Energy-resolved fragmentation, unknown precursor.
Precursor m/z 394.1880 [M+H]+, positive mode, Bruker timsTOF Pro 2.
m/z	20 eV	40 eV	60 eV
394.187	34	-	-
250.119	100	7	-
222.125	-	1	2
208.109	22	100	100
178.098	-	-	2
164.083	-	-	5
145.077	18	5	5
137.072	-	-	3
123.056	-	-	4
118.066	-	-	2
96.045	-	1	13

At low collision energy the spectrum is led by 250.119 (C12H16N3O3+); at high energy, 208.109 (C10H14N3O2+) takes over.
1. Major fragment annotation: 250.119 C12H16N3O3+; 208.109 C10H14N3O2+; 145.077 C9H9N2+
2. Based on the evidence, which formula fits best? C21H23N5O3
3. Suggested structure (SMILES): Cc1nc(N2CCOCC2)[nH]c(=O)c1CCC(=O)Nc1cnc2ccccc2c1
